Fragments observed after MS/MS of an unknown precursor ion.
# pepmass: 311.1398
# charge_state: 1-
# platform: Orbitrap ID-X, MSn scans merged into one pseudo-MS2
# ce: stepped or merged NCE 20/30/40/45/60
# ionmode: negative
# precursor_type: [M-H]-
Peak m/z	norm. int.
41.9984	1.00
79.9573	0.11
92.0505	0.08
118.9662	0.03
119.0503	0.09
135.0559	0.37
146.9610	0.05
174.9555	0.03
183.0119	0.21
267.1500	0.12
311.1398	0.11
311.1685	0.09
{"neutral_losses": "CO2 (carbon dioxide) to 267.1500", "formula": "C18H20N2O3", "name": "6-methyl-5-({[4-(propan-2-yl)phenyl]methyl}carbamoyl)pyridine-3-carboxylic acid", "smiles": "Cc1ncc(C(=O)O)cc1C(=O)NCc1ccc(C(C)C)cc1"}
